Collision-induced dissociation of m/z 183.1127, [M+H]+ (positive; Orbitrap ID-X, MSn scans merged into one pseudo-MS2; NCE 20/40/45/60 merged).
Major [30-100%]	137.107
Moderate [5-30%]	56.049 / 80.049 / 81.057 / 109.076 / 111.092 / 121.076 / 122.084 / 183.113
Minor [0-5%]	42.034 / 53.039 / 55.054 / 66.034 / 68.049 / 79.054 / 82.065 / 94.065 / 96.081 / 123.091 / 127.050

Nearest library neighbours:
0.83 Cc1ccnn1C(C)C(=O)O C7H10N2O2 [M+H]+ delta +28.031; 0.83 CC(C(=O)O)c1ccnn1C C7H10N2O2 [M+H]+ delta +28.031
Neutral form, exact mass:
182.1055
Suggest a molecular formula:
C9H14N2O2
How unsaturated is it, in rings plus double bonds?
4
Annotation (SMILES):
Cc1nn(C)c(C)c1C(C)C(=O)O
